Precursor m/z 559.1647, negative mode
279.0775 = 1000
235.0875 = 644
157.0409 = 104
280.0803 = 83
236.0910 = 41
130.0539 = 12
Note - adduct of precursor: [2M-H]-. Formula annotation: C16H12N2O3. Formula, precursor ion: C32H23N4O6-. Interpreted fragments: 279.0775 C16H11N2O3-, 235.0875 C15H11N2O-, 157.0409 C9H5N2O-. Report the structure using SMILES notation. O=C(O)c1cccc(C(=O)Nc2ccc3[nH]ccc3c2)c1. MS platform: Bruker timsTOF Pro 2. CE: stepped 20/40/60 eV. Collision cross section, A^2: 232.8.
